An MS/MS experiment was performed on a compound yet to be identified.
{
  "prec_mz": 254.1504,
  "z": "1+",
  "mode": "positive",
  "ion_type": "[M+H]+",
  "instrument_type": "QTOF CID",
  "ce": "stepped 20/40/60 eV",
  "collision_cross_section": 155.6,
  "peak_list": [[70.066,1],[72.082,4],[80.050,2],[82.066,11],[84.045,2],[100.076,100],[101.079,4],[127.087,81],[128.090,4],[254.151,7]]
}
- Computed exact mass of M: 253.1426
- What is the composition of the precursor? C12H20N3O3+
- Base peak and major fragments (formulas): 127.087 C6H11N2O+, 100.076 C5H10NO+, 82.066 C5H8N+, 72.082 C4H10N+
- Which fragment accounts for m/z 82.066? C5H8N+
- Which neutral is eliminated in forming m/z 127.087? C6H9NO2
- What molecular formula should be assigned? C12H19N3O3
- Double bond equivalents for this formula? 5
- Predicted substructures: amide; secondary amine; morpholine
- Can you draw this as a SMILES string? Cc1cc(CN(C)C(=O)C2NCCOC2C)no1
